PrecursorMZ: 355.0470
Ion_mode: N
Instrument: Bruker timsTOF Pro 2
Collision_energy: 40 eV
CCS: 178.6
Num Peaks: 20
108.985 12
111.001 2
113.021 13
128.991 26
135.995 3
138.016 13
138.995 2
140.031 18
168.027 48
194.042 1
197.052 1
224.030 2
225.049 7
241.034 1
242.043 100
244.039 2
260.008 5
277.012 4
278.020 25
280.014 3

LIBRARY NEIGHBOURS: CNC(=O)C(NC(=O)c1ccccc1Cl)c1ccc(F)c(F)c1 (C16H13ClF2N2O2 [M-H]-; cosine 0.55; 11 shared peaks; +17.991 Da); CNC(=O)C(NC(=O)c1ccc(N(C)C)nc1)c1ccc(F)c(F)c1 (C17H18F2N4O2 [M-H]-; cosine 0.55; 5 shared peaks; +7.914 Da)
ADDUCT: [M-H]-
NEUTRAL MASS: 356.0539
CANDIDATE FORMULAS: C16H12ClF3N2O2 (+0.9 ppm), C14H23Cl2O2PS (+2.6 ppm), C12H8ClF3N8 (+8.5 ppm); 145 CHNOPSFCl formulas within 10 ppm
FORMULA: C16H12ClF3N2O2
FRAGMENTS: 277.012 C14H6ClF2NO-; 260.008 C14H5ClF2N-; 168.027 C8H4F2NO-; 140.031 C7H4F2N-; 138.016 C7H2F2N-; 128.991 C6H3ClF-; 113.021 C6H3F2-; 108.985 C6H2Cl-
NAME: 2-[(4-chloro-2-fluorophenyl)formamido]-2-(3,4-difluorophenyl)-N-methylacetamide
SMILES: CNC(=O)C(NC(=O)c1ccc(Cl)cc1F)c1ccc(F)c(F)c1
